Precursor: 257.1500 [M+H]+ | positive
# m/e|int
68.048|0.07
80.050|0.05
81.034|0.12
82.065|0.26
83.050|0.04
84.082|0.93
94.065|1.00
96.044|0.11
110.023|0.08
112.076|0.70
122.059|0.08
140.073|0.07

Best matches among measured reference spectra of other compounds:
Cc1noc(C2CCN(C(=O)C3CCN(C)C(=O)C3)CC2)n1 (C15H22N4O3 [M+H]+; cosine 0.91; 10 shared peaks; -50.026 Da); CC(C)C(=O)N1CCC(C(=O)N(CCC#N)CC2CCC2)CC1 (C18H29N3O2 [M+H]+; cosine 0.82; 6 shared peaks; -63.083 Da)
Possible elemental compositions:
C12H20N2O4 (+1.6 ppm), C10H17FN6O (-8.1 ppm), C11H23F2O2P (+9.2 ppm); 11 CHNOPSFCl formulas within 10 ppm
Neutral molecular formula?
C12H20N2O4
Peak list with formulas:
112.076 C6H10NO+; 94.065 C6H8N+; 84.082 C5H10N+
Give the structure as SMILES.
CCN(CCC(=O)O)C(=O)C1CCN(C)C(=O)C1
Which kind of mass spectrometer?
Bruker timsTOF Pro 2
CE:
60 eV
Collision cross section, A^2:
149.8
